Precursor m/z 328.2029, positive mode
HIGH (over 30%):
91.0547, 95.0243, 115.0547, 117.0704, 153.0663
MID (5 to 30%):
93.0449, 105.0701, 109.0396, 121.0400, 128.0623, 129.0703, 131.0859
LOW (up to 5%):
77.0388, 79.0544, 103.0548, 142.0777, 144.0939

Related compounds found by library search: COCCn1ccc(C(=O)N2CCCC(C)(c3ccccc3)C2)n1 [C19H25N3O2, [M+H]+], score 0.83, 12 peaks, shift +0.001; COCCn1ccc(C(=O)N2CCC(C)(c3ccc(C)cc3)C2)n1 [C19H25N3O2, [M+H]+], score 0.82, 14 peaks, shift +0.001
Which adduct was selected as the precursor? [M+H]+
Candidate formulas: C11H27ClFN7O (+2.0 ppm), C19H25N3O2 (+2.9 ppm), C11H29N5O4S (+4.9 ppm); 27 CHNOPSFCl formulas within 10 ppm
State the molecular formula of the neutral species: C19H25N3O2
Note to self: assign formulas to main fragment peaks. 153.0663 C7H9N2O2+, 117.0704 C9H9+, 115.0547 C9H7+, 95.0243 C4H3N2O+, 91.0547 C7H7+
Common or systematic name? 3-(2,5-dimethyl-3-phenylpyrrolidine-1-carbonyl)-1-(2-methoxyethyl)-1H-pyrazole
SMILES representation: COCCn1ccc(C(=O)N2C(C)CC(c3ccccc3)C2C)n1
MS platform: Bruker timsTOF Pro 2
Energy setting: 60 eV
CCS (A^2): 181.5
